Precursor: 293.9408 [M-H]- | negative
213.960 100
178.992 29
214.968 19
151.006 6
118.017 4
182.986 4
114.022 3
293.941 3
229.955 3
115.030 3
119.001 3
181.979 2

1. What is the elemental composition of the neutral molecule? C7H6ClN3O4S2
2. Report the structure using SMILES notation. NS(=O)(=O)c1cc2c(cc1Cl)NC=NS2(=O)=O
3. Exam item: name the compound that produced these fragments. chlorothiazide
4. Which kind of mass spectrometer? Orbitrap ID-X
5. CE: NCE 60
